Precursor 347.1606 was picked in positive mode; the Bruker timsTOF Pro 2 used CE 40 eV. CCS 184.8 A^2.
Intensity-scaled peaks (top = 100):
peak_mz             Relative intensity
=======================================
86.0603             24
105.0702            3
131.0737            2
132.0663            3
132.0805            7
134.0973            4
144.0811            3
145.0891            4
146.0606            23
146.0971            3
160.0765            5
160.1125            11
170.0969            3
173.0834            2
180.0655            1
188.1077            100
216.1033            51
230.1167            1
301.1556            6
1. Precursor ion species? [M+H]+
2. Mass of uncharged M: 346.1529
3. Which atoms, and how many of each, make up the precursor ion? C18H23N2O5+
4. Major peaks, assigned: 216.1033 C13H14NO2+, 188.1077 C12H14NO+, 160.1125 C11H14N+, 146.0606 C9H8NO+, 86.0603 C4H8NO+
5. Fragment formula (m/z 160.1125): C11H14N+
6. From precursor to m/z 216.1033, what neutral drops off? C5H9NO3
7. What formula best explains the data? C18H22N2O5
8. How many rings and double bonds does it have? 9
9. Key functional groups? carboxylic acid; amide; lactam; benzene ring; morpholine
10. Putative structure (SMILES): Cc1ccc(N2CCC(C(=O)N3CCOCC3C(=O)O)C2=O)cc1C
